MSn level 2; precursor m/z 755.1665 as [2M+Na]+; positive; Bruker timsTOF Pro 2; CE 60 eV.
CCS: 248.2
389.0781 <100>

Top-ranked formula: C16H18N2O6S
